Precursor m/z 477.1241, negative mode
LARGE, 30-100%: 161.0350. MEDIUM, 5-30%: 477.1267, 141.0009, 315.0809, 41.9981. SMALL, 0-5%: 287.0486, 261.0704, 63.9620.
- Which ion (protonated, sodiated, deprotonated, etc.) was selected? [M-H]-
- Possible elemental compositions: C30H20F2N2S (-0.3 ppm), C24H22N4O5S (+0.6 ppm), C17H19F5N8OS (-1.9 ppm), C14H29ClFN6O5PS (-3.5 ppm); 197 CHNOPSFCl formulas within 5 ppm
- Formula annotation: C24H22N4O5S
- Fragment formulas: 315.0809 C16H15N2O3S-; 141.0009 C6H5O2S-; 41.9981 CNO-
- List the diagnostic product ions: 41.9981 = cyanate
- Which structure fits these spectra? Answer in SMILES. Cc1ccc(NC(=O)CCn2c(=O)[nH]c(=O)c3ccccc32)cc1NS(=O)(=O)c1ccccc1
- MS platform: Orbitrap ID-X
- CE: merged NCE 20/45/60
